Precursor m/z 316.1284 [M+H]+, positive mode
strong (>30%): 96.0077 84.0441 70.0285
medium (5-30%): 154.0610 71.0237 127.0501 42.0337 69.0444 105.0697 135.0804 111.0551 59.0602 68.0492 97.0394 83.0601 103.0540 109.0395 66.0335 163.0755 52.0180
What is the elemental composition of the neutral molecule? C16H17N3O4. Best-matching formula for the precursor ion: C16H18N3O4+. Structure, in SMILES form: COc1ccc2c(c1)C(NC(=O)c1cnc(OC)nc1)CCO2. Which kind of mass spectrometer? Orbitrap ID-X. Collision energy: 60% (normalized).
